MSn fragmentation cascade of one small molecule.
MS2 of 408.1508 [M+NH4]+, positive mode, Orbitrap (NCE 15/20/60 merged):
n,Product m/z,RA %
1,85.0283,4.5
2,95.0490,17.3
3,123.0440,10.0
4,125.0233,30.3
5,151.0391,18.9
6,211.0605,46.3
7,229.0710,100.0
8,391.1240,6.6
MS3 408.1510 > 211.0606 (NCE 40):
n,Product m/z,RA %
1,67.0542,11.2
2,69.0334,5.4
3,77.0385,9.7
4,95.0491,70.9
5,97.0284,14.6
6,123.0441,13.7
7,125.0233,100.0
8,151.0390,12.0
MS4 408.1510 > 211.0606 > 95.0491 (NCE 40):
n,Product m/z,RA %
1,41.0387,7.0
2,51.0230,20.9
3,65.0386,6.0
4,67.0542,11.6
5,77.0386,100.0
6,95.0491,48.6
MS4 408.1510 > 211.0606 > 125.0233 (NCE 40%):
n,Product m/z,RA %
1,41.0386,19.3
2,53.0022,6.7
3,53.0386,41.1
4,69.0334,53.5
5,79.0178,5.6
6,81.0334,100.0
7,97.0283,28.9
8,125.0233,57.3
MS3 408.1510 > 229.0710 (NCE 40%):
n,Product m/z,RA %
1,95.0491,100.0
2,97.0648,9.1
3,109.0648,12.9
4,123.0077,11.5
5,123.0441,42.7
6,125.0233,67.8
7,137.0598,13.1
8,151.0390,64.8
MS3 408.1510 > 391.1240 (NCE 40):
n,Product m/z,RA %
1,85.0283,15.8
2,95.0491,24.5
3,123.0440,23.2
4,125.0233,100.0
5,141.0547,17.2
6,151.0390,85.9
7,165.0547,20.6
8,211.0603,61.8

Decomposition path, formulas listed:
C16H26NO11+ -(C6H15NO6)-> C10H11O5+ -(C4H4O4)-> C6H7O+
C16H26NO11+ -(C6H15NO6)-> C10H11O5+ -(C4H6O2)-> C6H5O3+
C16H26NO11+ -(C6H13NO5)-> C10H13O6+
C16H26NO11+ -(H3N)-> C16H23O11+
1. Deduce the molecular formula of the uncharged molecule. C16H22O11
2. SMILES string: CC1OC(=O)CC2C(C(=O)O)=COC(OC3OC(CO)C(O)C(O)C3O)C12
